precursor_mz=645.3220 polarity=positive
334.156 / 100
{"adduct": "[2M+Na]+", "formula": "C15H25N3O2S", "instrument": "Bruker timsTOF Pro 2", "collision_energy": "20 eV", "ccs": "248.8"}
